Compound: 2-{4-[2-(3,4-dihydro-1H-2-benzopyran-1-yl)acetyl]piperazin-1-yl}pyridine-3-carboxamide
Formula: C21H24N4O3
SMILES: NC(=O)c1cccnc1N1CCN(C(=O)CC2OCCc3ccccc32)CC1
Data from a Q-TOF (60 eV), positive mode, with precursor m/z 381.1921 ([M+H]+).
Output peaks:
- high (over 30%): 105.070, 133.066
- mid (5 to 30%): 77.039, 79.054, 91.055, 103.055, 115.055, 135.056, 145.076, 147.056, 161.072, 173.072
- low (up to 5%): 107.061, 119.061, 129.070, 190.098
